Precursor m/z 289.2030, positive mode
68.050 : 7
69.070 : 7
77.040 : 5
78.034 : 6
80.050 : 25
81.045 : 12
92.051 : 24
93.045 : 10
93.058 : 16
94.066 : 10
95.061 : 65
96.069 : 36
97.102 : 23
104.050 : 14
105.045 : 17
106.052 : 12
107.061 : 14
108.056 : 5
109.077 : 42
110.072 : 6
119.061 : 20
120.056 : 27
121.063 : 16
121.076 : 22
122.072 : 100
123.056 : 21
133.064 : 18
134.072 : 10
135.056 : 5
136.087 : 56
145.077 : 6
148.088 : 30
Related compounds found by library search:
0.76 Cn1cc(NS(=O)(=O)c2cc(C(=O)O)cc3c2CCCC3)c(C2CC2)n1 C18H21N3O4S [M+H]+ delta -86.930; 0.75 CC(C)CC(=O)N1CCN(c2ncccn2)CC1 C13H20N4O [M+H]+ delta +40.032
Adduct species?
[M+H]+
Determine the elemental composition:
C16H24N4O
Annotate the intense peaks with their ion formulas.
136.087 C7H10N3+; 122.072 C6H8N3+; 109.077 C6H9N2+; 96.069 C5H8N2+; 95.061 C5H7N2+
Compound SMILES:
Cc1c(-c2cc(CNC3CCCC3(C)C)on2)cnn1C
Instrument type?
Bruker timsTOF Pro 2
Collision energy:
60 eV
CCS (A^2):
181.4
